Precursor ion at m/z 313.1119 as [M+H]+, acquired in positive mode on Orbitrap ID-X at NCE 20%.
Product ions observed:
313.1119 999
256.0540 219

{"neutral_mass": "312.1045", "precursor_ion": "C16H17N4OS+", "fragments": "256.0540 C13H10N3OS+", "formula": "C16H16N4OS", "rdbe": "11", "groups": "benzene ring; pyrazole; thiazole", "name": "(4Z)-2-(1,3-benzothiazol-2-yl)-4-[1-(cyclopropylamino)ethylidene]-5-methyl-2,4-dihydro-3H-pyrazol-3-one", "smiles": "CC(=NC1CC1)c1c(C)[nH]n(-c2nc3ccccc3s2)c1=O"}
